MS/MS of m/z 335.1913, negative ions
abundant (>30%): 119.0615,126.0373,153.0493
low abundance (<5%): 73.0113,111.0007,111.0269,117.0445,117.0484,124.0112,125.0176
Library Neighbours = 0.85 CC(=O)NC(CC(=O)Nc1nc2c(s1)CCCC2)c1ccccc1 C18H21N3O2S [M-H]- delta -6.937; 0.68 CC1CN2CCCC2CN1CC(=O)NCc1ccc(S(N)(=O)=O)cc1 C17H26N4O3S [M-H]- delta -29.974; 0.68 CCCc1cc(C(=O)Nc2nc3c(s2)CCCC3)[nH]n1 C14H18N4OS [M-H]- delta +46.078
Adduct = [M-H]-
Formula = C17H28N4OS
Smiles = CCCCN1CCC(NC(=O)Nc2nc3c(s2)CCCC3)CC1
Name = 1-(1-butylpiperidin-4-yl)-3-(4,5,6,7-tetrahydro-1,3-benzothiazol-2-yl)urea
Instrument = Bruker timsTOF Pro 2
Collision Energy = 60 eV
Ccs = 199.5
